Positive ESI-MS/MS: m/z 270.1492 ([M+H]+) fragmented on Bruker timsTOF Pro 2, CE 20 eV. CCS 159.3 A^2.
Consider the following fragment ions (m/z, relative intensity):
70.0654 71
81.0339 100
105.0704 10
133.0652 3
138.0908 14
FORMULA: C17H19NO2
NAME: N-cyclopropyl-N-[(furan-2-yl)methyl]-3-phenylpropanamide
SMILES: O=C(CCc1ccccc1)N(Cc1ccco1)C1CC1
